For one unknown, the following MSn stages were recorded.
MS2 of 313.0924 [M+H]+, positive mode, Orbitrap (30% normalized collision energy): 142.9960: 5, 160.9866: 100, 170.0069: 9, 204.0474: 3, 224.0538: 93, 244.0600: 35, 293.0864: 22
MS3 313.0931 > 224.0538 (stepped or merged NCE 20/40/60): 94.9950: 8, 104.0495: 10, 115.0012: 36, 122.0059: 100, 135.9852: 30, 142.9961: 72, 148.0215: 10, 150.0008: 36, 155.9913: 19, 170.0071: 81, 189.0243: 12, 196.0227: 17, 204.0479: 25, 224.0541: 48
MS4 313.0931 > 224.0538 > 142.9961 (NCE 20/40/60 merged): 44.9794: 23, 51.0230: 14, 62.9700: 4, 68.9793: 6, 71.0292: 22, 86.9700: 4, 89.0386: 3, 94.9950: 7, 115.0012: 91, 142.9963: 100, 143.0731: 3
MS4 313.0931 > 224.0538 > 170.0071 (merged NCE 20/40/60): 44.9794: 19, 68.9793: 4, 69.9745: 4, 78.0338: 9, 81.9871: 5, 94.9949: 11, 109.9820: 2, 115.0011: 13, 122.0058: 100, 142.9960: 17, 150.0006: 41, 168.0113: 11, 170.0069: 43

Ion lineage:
C13H15F2N4OS+ -(C2H4FN3)-> C11H11FNOS+ -(C5H7N)-> C6H4FOS+
C13H15F2N4OS+ -(C2H4FN3)-> C11H11FNOS+ -(C4H6)-> C7H5FNOS+
1. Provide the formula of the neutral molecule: C13H14F2N4OS
2. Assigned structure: C(=O)(c1ccsc1C(F)F)N1CCCC(n2cncn2)C1
